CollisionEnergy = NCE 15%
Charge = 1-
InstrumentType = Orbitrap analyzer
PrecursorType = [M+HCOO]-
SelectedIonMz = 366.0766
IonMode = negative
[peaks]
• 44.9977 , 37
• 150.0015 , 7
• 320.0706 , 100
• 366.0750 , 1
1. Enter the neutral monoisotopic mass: 321.0783
2. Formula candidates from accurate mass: C14H15N3O4S (+0.2 ppm), C9H18F2NO7P (-1.6 ppm), C12H17FNO6P (+2.0 ppm), C9H18F3N3O2S2 (-2.7 ppm), C8H21Cl2N5O2S (-2.8 ppm); 40 CHNOPSFCl formulas within 5 ppm
3. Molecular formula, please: C14H15N3O4S
4. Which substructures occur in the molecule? amide, alcohol, piperidine, thiophene
5. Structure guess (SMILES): NC(=O)C1(O)CCN(C(=O)c2cc(-c3cccs3)on2)CC1
